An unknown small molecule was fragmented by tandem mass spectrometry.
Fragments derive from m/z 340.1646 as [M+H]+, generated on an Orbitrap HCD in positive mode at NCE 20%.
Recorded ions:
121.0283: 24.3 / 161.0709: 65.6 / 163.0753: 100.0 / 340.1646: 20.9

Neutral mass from [M+H]+: 340.1646 - 1.0073 = 339.1573 Da.
At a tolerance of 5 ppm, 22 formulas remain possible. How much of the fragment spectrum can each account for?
C13H22N7O2P +0.2 ppm, 100%
C14H22ClN7O -0.3 ppm, 100%
C19H21N3O3 -2.9 ppm, 100%
Equal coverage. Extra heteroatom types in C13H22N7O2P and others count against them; C19H21N3O3 stands (-2.9 ppm, RDBE 11).
Peak-by-peak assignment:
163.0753 C10H11O2+, loss of C9H11N3O
161.0709 C9H9N2O+, loss of C10H13NO2
121.0283 C7H5O2+, loss of C12H17N3O
Cleaved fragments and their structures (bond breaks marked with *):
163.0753 *C(=O)c1ccc(OC(C)C)cc1
161.0709 *Cc1cc(-c2ccco2)n(C)n1
121.0283 *Oc1ccc(C(*)=O)cc1
This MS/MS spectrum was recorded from CC(C)Oc1ccc(C(=O)NCc2cc(-c3ccco3)n(C)n2)cc1, which has the formula C19H21N3O3.
